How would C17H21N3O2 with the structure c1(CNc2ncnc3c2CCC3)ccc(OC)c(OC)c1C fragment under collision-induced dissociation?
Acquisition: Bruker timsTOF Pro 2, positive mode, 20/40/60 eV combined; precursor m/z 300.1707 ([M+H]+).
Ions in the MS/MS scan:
m/z	norm. int.
77.0393	4
79.0550	4
91.0549	5
103.0549	2
104.0625	2
105.0340	3
105.0704	8
107.0497	9
120.0574	5
121.0652	8
122.0728	4
135.0445	5
149.0602	8
150.0679	12
165.0915	100
300.1712	29
Ion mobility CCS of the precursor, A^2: 179.6
